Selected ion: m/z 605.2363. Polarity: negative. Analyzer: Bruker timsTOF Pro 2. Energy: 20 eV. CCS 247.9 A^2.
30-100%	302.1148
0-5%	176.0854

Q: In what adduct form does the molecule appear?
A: [2M-H]-
Q: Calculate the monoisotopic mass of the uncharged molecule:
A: 303.1219
Q: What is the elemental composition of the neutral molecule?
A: C15H17N3O4
Q: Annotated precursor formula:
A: C30H33N6O8-
Q: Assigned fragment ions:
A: 302.1148 C15H16N3O4-
Q: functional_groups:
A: carboxylic acid; amide; piperidine; furan; pyrazole
Q: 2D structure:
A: o1ccc(C)c1C(=O)N1CCCC(n2cc(C(=O)O)cn2)C1
